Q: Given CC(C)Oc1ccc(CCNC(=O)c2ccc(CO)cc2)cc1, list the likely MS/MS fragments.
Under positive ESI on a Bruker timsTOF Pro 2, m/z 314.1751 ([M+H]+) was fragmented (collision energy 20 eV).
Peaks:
**small peaks (below 5%)** 272.1288
**mid-size peaks (5-30%)** 314.1759, 163.1125, 121.0654
**big peaks (above 30% of base peak)** 135.0447
